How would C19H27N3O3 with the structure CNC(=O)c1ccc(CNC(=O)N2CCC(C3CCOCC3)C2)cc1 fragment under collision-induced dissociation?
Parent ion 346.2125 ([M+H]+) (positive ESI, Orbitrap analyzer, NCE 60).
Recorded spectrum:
over 30%: m/z 120.0806, 156.1383
5 to 30%: m/z 55.0540, 67.0539, 70.0649, 79.0540, 81.0696, 91.0539, 93.0696, 95.0853, 109.1010, 148.0756
